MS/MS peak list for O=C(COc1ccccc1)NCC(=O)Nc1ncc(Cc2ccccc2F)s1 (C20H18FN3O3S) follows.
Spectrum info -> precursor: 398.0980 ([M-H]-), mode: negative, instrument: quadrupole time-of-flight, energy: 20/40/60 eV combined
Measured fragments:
major [30-100%]: 398.0975 / 207.0399 / 97.9950 / 93.0350 | moderate [5-30%]: 304.0572 / 264.0609 / 230.0736 / 187.0331
CCS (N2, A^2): 199.9
